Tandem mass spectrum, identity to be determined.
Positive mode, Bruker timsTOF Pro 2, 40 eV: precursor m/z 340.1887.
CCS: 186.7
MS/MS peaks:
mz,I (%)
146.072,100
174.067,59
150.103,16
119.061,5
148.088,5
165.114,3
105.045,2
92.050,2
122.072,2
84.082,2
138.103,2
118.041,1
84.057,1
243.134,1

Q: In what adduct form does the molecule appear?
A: [M+H]+
Q: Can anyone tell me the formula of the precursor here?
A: C17H22N7O+
Q: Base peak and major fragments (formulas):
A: 174.067 C9H8N3O+; 150.103 C8H12N3+; 146.072 C8H8N3+
Q: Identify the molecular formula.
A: C17H21N7O
Q: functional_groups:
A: amide; pyridine; piperidine; pyrazole
Q: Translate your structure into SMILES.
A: Cc1cc(C(=O)N2CCCCC2c2n[nH]c(C)n2)c2cnn(C)c2n1
